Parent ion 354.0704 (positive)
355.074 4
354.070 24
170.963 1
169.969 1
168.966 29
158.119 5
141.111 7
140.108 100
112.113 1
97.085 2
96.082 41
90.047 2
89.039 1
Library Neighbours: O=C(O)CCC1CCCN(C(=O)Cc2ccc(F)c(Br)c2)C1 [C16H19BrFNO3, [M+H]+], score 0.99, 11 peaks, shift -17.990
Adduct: [M+H]+
Formula: C16H20BrNO3
Fragments: 168.966 C7H6Br+; 140.108 C8H14NO+; 96.082 C6H10N+
Smiles: O=C(O)CCC1CCCN(C(=O)Cc2cccc(Br)c2)C1
Instrument: Bruker timsTOF Pro 2
Collision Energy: 20/40/60 eV combined
Ccs: 169.9
